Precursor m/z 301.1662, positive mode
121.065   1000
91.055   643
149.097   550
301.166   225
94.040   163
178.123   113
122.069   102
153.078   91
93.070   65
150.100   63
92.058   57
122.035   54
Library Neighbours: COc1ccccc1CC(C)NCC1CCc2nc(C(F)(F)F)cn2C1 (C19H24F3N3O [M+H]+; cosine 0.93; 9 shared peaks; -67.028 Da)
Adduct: [M+H]+
Formula: C16H20N4O2
Fragments: 149.097 C10H13O+, 121.065 C8H9O+, 91.055 C7H7+
Smiles: COc1ccccc1CC(C)N(C)C(=O)c1nccnc1N
Instrument: Bruker timsTOF Pro 2
Collision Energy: stepped 20/40/60 eV
Ccs: 164.3
